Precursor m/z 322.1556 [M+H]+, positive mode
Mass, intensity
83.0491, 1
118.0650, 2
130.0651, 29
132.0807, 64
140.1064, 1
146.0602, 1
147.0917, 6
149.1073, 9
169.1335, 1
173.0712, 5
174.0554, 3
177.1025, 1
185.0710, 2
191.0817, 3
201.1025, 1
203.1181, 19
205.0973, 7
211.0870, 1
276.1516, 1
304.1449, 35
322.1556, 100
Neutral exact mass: 321.1477
Based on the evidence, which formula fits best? C19H19N3O2
Assign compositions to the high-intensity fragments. 304.1449 C19H18N3O+; 132.0807 C9H10N+; 130.0651 C9H8N+
Which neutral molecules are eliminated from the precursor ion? H2O (water) to 304.1449
What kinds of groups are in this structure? amide; benzene ring; pyridine; pyrrolidine
What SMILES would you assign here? O=C(C1CC(c2ccccc2)=NO1)N1CCCC1c1cccnc1
Which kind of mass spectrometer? Orbitrap ID-X
CE: NCE 20%
